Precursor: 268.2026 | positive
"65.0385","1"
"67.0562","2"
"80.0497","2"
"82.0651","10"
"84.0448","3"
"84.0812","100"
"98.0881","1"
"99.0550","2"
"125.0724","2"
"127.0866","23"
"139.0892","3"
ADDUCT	[M+H]+
NEUTRAL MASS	267.1947
CANDIDATE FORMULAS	C7H25N9S (-0.1 ppm), C11H26FN3O3 (-1.9 ppm), C14H25N3O2 (+2.4 ppm), C9H26ClN7 (+5.6 ppm), C7H22FN9O (+8.2 ppm)
FORMULA	C14H25N3O2
FRAGMENTS	127.0866 C6H11N2O+, 84.0812 C5H10N+, 84.0448 C4H6NO+, 82.0651 C5H8N+
DIAGNOSTIC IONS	84.0812 = tetrahydropyridinium (piperidine type)
SMILES	CC(C)CC(=O)N1CCC(NC(=O)N2CCC2)CC1
NAME	N-[1-(3-methylbutanoyl)piperidin-4-yl]azetidine-1-carboxamide
INSTRUMENT	Bruker timsTOF Pro 2
COLLISION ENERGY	60 eV
